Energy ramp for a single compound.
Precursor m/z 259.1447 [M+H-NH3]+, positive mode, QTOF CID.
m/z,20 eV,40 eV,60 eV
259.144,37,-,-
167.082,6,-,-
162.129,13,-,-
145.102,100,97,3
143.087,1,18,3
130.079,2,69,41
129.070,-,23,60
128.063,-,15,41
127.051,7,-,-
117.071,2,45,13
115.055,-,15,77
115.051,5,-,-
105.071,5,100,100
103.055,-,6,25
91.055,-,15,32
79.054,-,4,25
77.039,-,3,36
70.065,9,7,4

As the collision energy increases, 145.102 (C11H13+) gives way to 105.071 (C8H9+) as the dominant ion.
{"fragments": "162.129 C11H16N+, 145.102 C11H13+, 143.087 C11H11+, 130.079 C10H10+, 129.070 C10H9+, 128.063 C10H8+, 117.071 C9H9+, 115.055 C9H7+", "formula": "C15H21N3O2", "smiles": "Cc1cccc(C2CCCN2C(=O)CCNC(N)=O)c1", "name": "{3-[2-(3-methylphenyl)pyrrolidin-1-yl]-3-oxopropyl}urea"}
